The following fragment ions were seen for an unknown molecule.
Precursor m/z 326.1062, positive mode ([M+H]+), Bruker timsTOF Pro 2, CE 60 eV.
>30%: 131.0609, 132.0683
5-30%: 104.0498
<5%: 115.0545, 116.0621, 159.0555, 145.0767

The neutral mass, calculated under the [M+H]+ assumption, is 326.1062 - 1.0073 = 325.0989 Da.
formula_candidates=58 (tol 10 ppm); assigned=C18H16ClN3O; error=+2.3 ppm; rdbe=12
MS2 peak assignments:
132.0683 C8H8N2+, loss of C10H9ClNO
131.0609 C8H7N2+, loss of C10H10ClNO
104.0498 C7H6N+, loss of C11H11ClN2O
Portions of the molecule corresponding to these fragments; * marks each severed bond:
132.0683 *Cc1c[nH]c2ncccc12
131.0609 *Cc1c[nH]c2ncccc12
Verdict: O=C(Cc1c[nH]c2ncccc12)N1CCC1c1ccc(Cl)cc1 (formula C18H16ClN3O).
